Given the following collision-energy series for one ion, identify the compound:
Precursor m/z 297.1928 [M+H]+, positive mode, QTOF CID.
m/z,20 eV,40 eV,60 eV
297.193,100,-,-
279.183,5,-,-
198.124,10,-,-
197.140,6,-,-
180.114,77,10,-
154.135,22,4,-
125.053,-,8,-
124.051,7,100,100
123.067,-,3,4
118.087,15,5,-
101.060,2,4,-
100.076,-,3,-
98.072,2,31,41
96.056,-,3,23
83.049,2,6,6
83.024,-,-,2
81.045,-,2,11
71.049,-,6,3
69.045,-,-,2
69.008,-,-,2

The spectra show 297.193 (C14H25N4O3+) as the strongest signal at low energy, with 124.051 (C5H6N3O+) taking its place at high energy.
Fragments	180.114 C9H14N3O+, 154.135 C8H16N3+, 124.051 C5H6N3O+, 118.087 C5H12NO2+, 98.072 C4H8N3+, 96.056 C4H6N3+, 81.045 C4H5N2+
Formula	C14H24N4O3
Smiles	C(C)C(C)n1nc(NC(=O)NC2(CO)CCOC2)cc1C
